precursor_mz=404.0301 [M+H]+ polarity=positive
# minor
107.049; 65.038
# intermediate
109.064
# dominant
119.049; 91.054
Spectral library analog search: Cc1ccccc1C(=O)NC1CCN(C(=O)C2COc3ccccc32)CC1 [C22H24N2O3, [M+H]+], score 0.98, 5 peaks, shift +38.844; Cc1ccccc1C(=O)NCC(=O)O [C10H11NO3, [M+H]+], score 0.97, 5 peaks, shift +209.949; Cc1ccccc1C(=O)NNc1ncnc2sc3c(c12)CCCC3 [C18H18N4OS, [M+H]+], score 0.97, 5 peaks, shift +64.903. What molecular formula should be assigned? C19H18BrNO2S. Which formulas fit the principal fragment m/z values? 119.049 C8H7O+; 109.064 C7H9O+; 91.054 C7H7+. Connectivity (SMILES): Cc1ccccc1C(=O)Oc1ccc(Br)cc1C(=S)N1CCCC1. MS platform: Orbitrap ID-X. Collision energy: NCE 60.
